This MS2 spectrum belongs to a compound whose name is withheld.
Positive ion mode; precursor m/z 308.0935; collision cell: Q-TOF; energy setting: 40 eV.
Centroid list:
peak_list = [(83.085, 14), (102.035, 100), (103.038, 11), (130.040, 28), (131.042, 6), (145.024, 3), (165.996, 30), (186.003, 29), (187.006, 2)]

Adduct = [M+H]+
Precursor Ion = C13H17F3NO2S+
Fragments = 186.003 C7H5FNO2S+, 165.996 C7H4NO2S+, 83.085 C6H11+
Formula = C13H16F3NO2S
Rdbe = 5
Groups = sulfonamide, benzene ring, trifluoromethyl
Name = N-(cyclopentylmethyl)-2-(trifluoromethyl)benzene-1-sulfonamide
Smiles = O=S(=O)(NCC1CCCC1)c1ccccc1C(F)(F)F
